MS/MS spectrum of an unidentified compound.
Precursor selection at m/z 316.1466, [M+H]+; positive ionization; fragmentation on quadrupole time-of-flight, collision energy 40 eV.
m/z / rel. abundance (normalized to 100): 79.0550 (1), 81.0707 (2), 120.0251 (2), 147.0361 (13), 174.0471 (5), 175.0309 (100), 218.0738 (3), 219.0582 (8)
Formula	C17H18FN3O2
Smiles	c12cc(C(=O)N3CCOC4CCCCC43)c(F)cc1nccn2
